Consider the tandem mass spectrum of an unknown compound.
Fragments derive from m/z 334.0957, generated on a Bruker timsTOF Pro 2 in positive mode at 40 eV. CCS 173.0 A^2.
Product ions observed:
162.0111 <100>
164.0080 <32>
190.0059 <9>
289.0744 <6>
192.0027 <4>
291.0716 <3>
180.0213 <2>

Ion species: [M+H]+. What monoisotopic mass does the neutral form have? 333.0880. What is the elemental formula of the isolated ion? C16H17ClN3O3+. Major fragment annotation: 289.0744 C15H14ClN2O2+; 190.0059 C10H5ClNO+; 162.0111 C9H5ClN+. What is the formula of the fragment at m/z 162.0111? C9H5ClN+. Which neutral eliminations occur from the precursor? CH3NO (formamide (or NH3 + CO)) to 289.0744. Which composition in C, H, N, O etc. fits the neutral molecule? C16H16ClN3O3. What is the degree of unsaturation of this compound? 10. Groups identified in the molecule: amide, methoxy, benzene ring, pyridine, pyrrolidine, aryl chloride. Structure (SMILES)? COC1CC(C(N)=O)N(C(=O)c2ccc3ccc(Cl)cc3n2)C1. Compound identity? (2S,4S)-1-(7-chloroquinoline-2-carbonyl)-4-methoxypyrrolidine-2-carboxamide.
